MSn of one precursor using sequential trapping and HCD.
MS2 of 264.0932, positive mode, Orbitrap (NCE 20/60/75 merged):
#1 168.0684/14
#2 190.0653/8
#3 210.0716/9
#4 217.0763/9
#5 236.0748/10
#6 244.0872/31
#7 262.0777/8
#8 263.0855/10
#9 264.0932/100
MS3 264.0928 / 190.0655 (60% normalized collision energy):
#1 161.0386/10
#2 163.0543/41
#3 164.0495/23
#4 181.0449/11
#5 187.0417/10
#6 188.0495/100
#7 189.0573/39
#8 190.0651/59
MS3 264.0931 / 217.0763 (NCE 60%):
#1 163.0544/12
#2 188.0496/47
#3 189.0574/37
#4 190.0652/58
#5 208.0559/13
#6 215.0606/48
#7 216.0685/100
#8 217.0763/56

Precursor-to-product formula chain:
C16H11FN3+, minus CH2FN gives C15H9N2+
{"adduct": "[M+H]+", "formula": "C16H10FN3", "class": "Organoheterocyclic compounds > Indoles and derivatives > Pyridoindoles", "smiles": "Fc1ccc(-c2ccc3c(c2)[nH]c2ccncc23)cn1"}
